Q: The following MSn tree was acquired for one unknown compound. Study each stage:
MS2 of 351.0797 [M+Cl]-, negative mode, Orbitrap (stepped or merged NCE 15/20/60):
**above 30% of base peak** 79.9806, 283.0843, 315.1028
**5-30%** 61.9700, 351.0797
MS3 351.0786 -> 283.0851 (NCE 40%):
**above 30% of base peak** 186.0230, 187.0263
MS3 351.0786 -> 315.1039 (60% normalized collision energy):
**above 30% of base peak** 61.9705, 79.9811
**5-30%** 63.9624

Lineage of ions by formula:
C13H20ClN2O5S- -(ClH)-> C13H19N2O5S-
formula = C13H20N2O5S
smiles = C(=O)(NC1(CC)CCOCC1)c1cc(S(N)(=O)=O)c(C)o1
